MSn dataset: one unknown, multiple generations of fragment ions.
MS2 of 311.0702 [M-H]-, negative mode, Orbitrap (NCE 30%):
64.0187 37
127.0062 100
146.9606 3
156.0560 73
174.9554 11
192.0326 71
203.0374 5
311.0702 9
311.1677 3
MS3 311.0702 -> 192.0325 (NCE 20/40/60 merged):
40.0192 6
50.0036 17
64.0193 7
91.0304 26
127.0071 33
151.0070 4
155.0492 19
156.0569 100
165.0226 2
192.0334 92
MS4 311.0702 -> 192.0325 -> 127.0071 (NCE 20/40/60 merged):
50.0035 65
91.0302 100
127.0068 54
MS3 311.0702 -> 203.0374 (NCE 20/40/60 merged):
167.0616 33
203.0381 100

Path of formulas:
C16H12ClN4O- -(C7H5NO)-> C9H7ClN3-
Formula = C16H13ClN4O
Smiles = c1(NC(=O)c2cnn(-c3cccnc3Cl)c2C)ccccc1
